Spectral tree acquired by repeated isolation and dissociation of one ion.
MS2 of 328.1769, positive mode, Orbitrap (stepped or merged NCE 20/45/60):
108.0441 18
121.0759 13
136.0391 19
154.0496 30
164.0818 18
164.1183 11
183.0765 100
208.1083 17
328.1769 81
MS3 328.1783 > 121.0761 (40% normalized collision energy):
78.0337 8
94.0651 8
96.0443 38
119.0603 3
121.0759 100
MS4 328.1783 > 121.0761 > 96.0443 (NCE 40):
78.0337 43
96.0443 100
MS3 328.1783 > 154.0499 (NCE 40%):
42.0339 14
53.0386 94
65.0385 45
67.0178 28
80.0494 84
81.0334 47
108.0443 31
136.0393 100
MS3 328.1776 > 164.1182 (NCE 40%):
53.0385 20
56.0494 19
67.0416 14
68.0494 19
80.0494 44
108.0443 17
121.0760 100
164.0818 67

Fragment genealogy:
C17H22N5O2+ -(C10H13N3O2)-> C7H9N2+
C17H22N5O2+ -(C8H8N2O2)-> C9H14N3+
{"adduct": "[M+H]+", "formula": "C17H21N5O2", "smiles": "Cc1nn(C)c(=O)c(C(=O)N2CCN(c3ccccn3)CC2)c1C"}
